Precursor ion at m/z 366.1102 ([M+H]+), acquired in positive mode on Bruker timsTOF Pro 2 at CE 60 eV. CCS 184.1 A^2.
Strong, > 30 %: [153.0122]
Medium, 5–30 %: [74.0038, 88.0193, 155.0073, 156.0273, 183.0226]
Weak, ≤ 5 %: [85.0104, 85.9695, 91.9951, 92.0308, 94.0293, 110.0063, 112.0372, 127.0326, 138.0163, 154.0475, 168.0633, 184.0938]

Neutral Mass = 365.1021
Precursor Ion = C14H19F3N3O3S+
Fragments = 183.0226 C7H7N2O2S+; 153.0122 C6H5N2OS+; 138.0163 C4H3F3NO+
Formula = C14H18F3N3O3S
Rdbe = 6
Groups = urea, morpholine, thiazole, trifluoromethyl
Smiles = CC1(C)CN(C(=O)Nc2nc3c(s2)COCC3)CC(C(F)(F)F)O1
